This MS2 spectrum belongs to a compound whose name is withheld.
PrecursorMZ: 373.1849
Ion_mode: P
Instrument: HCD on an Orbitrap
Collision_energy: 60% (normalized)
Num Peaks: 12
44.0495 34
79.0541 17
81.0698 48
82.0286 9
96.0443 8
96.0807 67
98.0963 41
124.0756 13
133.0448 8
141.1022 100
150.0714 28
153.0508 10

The [M+H]+ assignment implies a neutral mass of 373.1849 - 1.0073 = 372.1776 Da.
formula_candidates=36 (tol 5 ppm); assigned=C17H23F3N4O2; error=+0.8 ppm; rdbe=7
Fragments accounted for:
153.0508 C9H7F2+, loss of C8H17FN4O2
150.0714 C9H9FN+, loss of C8H15F2N3O2
141.1022 C7H13N2O+, loss of C10H11F3N2O
124.0756 C7H10NO+, loss of C10H14F3N3O
98.0963 C6H12N+, loss of C11H12F3N3O2
96.0807 C6H10N+, loss of C11H14F3N3O2
81.0698 C6H9+, loss of C11H15F3N4O2
79.0541 C6H7+, loss of C11H17F3N4O2
44.0495 C2H6N+, loss of C15H18F3N3O2
Matched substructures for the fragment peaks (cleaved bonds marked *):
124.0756 *CC1CCCN(C(*)=O)C1
98.0963 *CC1CCCN(*)C1
96.0807 *CC1CCCN(*)C1
79.0541 *c1ccccc1*
So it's NC(=O)NCC1CCCN(C(=O)NCCc2ccccc2C(F)(F)F)C1, which fits C17H23F3N4O2.
